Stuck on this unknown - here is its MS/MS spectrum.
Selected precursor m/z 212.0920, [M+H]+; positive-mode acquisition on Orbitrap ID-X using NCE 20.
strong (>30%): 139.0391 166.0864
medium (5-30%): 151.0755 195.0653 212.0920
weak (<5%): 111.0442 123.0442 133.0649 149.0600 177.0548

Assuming [M+H]+, subtracting the adduct gives 212.0920 - 1.0073 = 211.0847 Da for the neutral.
The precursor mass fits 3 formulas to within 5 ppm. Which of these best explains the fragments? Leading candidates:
C10H13NO4 +1.3 ppm, 99%
C8H15F2NOS +2.3 ppm, 49%
C7H14FNO5 -4.2 ppm, 0%
The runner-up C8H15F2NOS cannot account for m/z 166.0864, which C10H13NO4 explains as C9H12NO2+.
Preferred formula C10H13NO4 -- +1.3 ppm, RDBE 5, strongest fragment support.
Main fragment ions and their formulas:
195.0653 C10H11O4+, loss of ammonia (H3N)
166.0864 C9H12NO2+, loss of formic acid (or H2O + CO) (CH2O2)
151.0755 C9H11O2+, loss of CH3NO2
123.0442 C7H7O2+, loss of C3H7NO2
Interpreted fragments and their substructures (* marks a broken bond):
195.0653 *C(C)(Cc1ccc(O)c(O)c1)C(=O)O
166.0864 *C(C)(N)Cc1ccc(O)c(O)c1
151.0755 *C(*)(C)Cc1ccc(O)c(O)c1
123.0442 *Cc1ccc(O)c(O)c1
What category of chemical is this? Phenylpropanoids and polyketides / Phenylpropanoic acids
Best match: methyldopa (C10H13NO4), SMILES c1(CC(C)(N)C(=O)O)ccc(O)c(O)c1
